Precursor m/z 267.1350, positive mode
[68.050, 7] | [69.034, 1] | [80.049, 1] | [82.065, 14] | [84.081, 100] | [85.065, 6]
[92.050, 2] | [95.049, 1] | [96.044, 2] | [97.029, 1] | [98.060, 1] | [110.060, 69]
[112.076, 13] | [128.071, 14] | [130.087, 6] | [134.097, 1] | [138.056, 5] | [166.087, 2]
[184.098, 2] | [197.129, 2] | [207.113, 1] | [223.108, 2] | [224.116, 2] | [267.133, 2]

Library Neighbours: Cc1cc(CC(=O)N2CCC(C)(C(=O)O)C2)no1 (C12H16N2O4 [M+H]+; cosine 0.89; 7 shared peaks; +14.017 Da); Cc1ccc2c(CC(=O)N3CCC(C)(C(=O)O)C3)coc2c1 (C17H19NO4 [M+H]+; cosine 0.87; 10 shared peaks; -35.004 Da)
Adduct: [M+H]+
Formula: C13H18N2O4
Precursor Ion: C13H19N2O4+
Rdbe: 6
Smiles: C1CC(C)(C(=O)O)CN1C(=O)Cc1c(C)noc1C
Instrument: Bruker timsTOF Pro 2
Collision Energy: 40 eV
